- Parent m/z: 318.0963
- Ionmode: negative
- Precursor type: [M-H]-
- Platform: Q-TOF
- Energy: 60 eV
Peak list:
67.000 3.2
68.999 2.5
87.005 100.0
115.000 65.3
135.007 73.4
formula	C14H16F3NO4
smiles	O=C(NC1CC(O)C12CCOCC2)c1ccoc1C(F)(F)F
name	N-[(1R,3R)-3-hydroxy-7-oxaspiro[3.5]nonan-1-yl]-2-(trifluoromethyl)furan-3-carboxamide
